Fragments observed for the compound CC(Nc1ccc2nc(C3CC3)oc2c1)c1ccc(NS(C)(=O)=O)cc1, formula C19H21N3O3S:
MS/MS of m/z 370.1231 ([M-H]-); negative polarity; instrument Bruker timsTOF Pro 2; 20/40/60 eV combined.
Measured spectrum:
| m/z | rel. int. | ion |
|---|---|---|
| 76.970 | 36 | CHO2S- |
| 117.059 | 188 | C8H7N- |
| 118.066 | 177 | C8H8N- |
| 158.049 | 59 | C9H6N2O- |
| 172.065 | 29 | C10H8N2O- |
| 173.072 | 477 | C10H9N2O- |
| 181.020 | 35 | C8H7NO2S- |
| 196.043 | 979 | C9H10NO2S- |
| 370.123 | 999 | C19H20N3O3S- |
CCS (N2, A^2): 205.6
